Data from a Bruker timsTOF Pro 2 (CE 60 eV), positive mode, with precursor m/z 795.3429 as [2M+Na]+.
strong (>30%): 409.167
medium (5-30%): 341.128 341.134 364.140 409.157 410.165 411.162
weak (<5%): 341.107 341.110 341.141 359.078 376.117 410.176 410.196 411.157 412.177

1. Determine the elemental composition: C20H26N4O2S
2. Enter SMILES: CC(=O)N(Cc1ccsc1)C1CC12CCN(C(=O)CCn1cccn1)CC2
3. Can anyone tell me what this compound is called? N-{6-[3-(1H-pyrazol-1-yl)propanoyl]-6-azaspiro[2.5]octan-1-yl}-N-[(thiophen-3-yl)methyl]acetamide
